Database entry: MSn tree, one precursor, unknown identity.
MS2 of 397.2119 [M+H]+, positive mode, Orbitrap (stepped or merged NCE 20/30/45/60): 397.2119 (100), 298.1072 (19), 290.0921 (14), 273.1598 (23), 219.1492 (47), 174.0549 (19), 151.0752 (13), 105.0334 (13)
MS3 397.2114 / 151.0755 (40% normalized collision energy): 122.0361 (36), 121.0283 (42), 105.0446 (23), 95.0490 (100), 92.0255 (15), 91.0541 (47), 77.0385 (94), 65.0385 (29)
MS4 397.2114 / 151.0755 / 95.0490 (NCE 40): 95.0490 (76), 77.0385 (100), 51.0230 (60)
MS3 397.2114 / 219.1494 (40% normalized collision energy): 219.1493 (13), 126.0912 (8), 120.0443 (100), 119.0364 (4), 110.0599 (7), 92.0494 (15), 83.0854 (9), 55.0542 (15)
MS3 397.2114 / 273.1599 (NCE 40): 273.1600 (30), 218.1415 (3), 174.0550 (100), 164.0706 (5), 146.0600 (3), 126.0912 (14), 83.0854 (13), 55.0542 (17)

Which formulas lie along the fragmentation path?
C23H29N2O4+, minus C14H18N2O2 gives C9H11O2+, minus C3H4O gives C6H7O+
C23H29N2O4+, minus C10H10O3 gives C13H19N2O+
C23H29N2O4+, minus C7H8O2 gives C16H21N2O2+
- Formula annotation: C23H28N2O4
- In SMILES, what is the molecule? COc1ccccc1OC(C)C(=O)Nc1cccc(C(=O)N2CCC(C)CC2)c1
